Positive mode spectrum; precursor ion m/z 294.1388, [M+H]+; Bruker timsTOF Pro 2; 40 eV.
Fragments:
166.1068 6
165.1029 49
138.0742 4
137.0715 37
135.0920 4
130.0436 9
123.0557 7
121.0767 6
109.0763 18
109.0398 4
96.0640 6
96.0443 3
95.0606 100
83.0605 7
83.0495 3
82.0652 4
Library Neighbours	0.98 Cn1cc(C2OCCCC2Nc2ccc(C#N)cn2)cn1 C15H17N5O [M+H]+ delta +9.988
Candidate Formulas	C13H19N5OS (+1.7 ppm), C8H14F3N9 (-3.1 ppm), C11H21FN3O3P (+3.6 ppm), C12H24ClN3OS (-4.6 ppm); 22 CHNOPSFCl formulas within 10 ppm
Formula	C13H19N5OS
Fragments	165.1029 C9H13N2O+, 137.0715 C7H9N2O+, 130.0436 C4H8N3S+, 123.0557 C6H7N2O+, 121.0767 C7H9N2+, 109.0763 C6H9N2+, 95.0606 C5H7N2+, 83.0605 C4H7N2+
Smiles	CCc1nsc(NC2CCCOC2c2cnn(C)c2)n1
